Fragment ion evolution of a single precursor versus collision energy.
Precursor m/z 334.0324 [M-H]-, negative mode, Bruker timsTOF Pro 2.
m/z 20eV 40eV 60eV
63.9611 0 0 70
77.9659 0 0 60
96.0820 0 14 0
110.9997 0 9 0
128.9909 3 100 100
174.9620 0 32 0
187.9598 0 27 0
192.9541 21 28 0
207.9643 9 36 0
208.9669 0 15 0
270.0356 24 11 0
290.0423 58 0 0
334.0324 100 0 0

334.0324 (C13H14ClFNO4S-) is most intense at low collision energy but is overtaken by 128.9909 (C6H3ClF-) at high collision energy.
{"formula": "C13H15ClFNO4S", "smiles": "CC1CC(C(=O)O)CCN1S(=O)(=O)c1cccc(Cl)c1F", "name": "rac-(2R,4R)-1-(3-chloro-2-fluorobenzenesulfonyl)-2-methylpiperidine-4-carboxylic acid"}
